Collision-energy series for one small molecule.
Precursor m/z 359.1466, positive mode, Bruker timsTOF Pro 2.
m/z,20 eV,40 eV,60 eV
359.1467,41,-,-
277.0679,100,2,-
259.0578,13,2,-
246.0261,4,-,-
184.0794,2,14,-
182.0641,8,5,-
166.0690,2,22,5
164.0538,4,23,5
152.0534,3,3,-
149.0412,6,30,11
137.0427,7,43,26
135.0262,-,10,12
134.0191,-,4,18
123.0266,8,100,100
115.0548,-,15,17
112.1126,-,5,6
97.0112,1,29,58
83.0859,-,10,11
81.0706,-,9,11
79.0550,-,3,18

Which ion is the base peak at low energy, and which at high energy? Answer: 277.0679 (C10H17N2O3S2+) and 123.0266 (C7H7S+), respectively.
1. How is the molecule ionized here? [M+H]+
2. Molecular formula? C16H26N2O3S2
3. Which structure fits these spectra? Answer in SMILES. CN(C1CCCCC1)S(=O)(=O)N1CC(CO)C(c2ccsc2)C1
4. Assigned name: N-cyclohexyl-3-(hydroxymethyl)-N-methyl-4-(thiophen-3-yl)pyrrolidine-1-sulfonamide
